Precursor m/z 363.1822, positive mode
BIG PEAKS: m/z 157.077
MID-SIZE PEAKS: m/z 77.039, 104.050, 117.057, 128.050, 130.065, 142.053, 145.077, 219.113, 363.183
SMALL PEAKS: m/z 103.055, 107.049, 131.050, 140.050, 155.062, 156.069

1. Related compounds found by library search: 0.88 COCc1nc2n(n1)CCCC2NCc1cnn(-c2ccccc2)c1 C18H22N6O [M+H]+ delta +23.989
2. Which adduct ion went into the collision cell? [M+H]+
3. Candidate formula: C21H22N4O2
4. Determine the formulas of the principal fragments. 219.113 C12H15N2O2+, 157.077 C10H9N2+, 130.065 C9H8N+
5. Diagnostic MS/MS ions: 77.039 = phenyl
6. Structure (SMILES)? CN(Cc1cnn(-c2ccccc2)c1)C(=O)NCC1Cc2ccccc2O1
7. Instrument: Bruker timsTOF Pro 2
8. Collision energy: 20/40/60 eV combined
9. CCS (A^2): 186.4
